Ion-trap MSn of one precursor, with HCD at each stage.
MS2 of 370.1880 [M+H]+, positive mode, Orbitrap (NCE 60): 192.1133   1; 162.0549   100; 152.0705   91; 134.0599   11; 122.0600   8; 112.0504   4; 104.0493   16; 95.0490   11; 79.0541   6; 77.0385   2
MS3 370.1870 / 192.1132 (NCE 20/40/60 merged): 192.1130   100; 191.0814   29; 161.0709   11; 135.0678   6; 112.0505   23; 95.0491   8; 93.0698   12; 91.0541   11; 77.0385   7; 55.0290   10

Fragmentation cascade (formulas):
C19H24N5O3+, minus C9H10N2O2 gives C10H14N3O+
Empirical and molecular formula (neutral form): C19H23N5O3. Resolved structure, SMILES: Cn1c(C2C(C3CC3)CCN2C(=O)c2cnc3c(c2)CCOC3)n[nH]c1=O.
